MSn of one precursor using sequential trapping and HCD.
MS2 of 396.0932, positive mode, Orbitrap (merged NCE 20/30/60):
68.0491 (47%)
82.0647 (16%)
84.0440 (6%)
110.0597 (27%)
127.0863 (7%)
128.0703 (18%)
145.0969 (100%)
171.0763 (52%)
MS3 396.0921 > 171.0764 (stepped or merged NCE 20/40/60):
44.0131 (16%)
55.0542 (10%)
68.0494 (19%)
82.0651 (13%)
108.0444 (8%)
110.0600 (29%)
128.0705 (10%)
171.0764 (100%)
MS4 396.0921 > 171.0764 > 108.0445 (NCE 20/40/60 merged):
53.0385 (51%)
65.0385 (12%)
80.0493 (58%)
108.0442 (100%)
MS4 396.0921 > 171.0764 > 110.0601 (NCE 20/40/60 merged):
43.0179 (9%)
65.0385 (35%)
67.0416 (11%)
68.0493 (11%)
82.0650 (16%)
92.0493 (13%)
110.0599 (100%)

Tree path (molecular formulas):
C17H23BrN3O3+ -(C10H12BrN)-> C7H11N2O3+ -(CH5NO2)-> C6H6NO+
C17H23BrN3O3+ -(C10H12BrN)-> C7H11N2O3+ -(CH3NO2)-> C6H8NO+
- What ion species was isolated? [M+H]+
- What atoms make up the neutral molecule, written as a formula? C17H22BrN3O3
- Write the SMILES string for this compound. C1(CNC(=O)N2CC(O)C(CC(N)=O)C2)(c2cccc(Br)c2)CC1
